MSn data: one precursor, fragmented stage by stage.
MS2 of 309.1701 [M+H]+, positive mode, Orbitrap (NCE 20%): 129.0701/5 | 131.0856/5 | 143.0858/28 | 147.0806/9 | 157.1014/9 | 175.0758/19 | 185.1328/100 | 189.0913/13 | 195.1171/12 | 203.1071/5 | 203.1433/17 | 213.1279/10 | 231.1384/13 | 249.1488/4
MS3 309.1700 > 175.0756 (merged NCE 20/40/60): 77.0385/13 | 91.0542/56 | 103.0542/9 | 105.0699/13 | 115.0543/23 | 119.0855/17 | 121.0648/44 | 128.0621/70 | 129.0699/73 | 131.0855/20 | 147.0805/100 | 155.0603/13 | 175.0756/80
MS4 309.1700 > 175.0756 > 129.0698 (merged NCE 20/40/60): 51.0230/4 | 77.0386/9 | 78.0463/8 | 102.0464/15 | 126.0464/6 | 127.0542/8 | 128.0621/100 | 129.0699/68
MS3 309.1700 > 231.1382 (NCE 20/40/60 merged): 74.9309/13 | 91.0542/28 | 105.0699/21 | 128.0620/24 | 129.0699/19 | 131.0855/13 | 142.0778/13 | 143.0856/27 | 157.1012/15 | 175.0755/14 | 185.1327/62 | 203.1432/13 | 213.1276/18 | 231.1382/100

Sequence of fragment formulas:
C17H25O5+ -(C6H14O3)-> C11H11O2+ -(CH2O2)-> C10H9+
C17H25O5+ -(C2H6O3)-> C15H19O2+
Empirical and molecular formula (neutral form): C17H24O5
Biosynthetic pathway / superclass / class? Terpenoids; Sesquiterpenoids
Compound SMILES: C=C1C(=O)OC2CC(C)=C(C(C)CCCOC(C)=O)C(O)C12
Structure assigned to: Inulicin
Primary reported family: Asteraceae
